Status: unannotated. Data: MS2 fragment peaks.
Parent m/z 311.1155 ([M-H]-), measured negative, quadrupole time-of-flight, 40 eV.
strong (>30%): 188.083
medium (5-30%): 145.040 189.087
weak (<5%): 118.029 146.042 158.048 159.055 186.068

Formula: C16H16N4O3
Smiles: N(C)(Cc1nc2ccccc2c(=O)[nH]1)C(=O)NCc1ccco1
